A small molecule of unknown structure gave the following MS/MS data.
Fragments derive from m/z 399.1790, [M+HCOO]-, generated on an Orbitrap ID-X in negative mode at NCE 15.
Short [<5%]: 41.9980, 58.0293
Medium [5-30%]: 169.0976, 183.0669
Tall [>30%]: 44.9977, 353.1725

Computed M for [M+HCOO]-: 399.1790 - 44.9982 = 354.1808
Of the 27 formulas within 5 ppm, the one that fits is C18H22N6O2 (+1.1 ppm, RDBE 11).
Assign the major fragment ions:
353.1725 C18H21N6O2-, loss of formic acid from the adduct (CH2O2)
58.0293 C2H4NO-, loss of C17H19N5O3
Give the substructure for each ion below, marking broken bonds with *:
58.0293 *NC(C)=O
The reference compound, CC(=O)NC(CC(C)C)c1nc(Cc2nncn2-c2ccccc2)no1, has the formula C18H22N6O2.
